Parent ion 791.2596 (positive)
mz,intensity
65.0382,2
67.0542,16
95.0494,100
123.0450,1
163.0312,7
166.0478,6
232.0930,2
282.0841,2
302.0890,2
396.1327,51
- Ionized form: [2M+H]+
- Molecular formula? C19H17F4N3O2
- Main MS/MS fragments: 396.1327 C19H18F4N3O2+, 166.0478 C6H7F3NO+, 95.0494 C6H7O+, 67.0542 C5H7+
- Hydrogen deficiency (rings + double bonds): 11
- 2D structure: CC(C)C#CC(=O)N1CCC(c2nc(-c3cccc(F)c3)no2)(C(F)(F)F)C1
- Name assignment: 1-{3-[3-(3-fluorophenyl)-1,2,4-oxadiazol-5-yl]-3-(trifluoromethyl)pyrrolidin-1-yl}-4-methylpent-2-yn-1-one
- Instrument: Bruker timsTOF Pro 2
- Energy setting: 60 eV
- Collision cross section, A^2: 260.6
